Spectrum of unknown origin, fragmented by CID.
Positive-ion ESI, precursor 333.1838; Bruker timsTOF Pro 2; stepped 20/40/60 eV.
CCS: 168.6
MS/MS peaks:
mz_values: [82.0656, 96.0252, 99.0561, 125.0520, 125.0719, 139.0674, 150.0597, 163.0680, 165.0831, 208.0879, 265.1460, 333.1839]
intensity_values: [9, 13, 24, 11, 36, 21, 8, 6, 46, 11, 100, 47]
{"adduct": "[M+H]+", "formula": "C16H21FN6O", "rdbe": "9", "smiles": "O=C(NCCCn1ccnc1)NC1CCN(c2ncccc2F)C1"}
